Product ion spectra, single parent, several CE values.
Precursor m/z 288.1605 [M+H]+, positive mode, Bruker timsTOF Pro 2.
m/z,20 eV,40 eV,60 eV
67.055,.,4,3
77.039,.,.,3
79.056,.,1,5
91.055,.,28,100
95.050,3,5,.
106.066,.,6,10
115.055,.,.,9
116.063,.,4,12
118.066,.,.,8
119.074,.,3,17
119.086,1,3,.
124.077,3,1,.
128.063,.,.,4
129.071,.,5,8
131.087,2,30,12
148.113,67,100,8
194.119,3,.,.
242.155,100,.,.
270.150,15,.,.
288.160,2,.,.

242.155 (C16H20NO+) rules the low-energy spectrum, and 91.055 (C7H7+) rules the high-energy one.
formula	C17H21NO3
smiles	CCC(CNC(=O)C1CC=CC1)(C(=O)O)c1ccccc1
